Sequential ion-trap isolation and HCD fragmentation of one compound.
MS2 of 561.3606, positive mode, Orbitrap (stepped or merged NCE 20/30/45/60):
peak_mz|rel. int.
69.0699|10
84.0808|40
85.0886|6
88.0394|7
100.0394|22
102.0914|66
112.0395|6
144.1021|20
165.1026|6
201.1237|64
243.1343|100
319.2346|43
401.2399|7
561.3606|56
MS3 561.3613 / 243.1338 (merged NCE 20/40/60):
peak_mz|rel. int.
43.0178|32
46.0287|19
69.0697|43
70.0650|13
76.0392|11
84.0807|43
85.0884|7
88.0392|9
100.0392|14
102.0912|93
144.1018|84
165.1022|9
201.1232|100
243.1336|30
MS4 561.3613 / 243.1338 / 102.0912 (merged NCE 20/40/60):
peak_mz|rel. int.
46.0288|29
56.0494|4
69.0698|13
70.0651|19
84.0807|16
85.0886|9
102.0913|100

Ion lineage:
C25H49N6O8+, minus C14H30N4O4 gives C11H19N2O4+, minus C6H7NO3 gives C5H12NO+
ADDUCT: [M+H]+
FORMULA: C25H48N6O8
SMILES: C(CCCCNC(=O)CCC(=O)N(O)CCCCCN)N(O)C(=O)CCC(=O)NCCCCCN(O)C(C)=O
NAME: deferoxamine
MAIN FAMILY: Streptomycetaceae
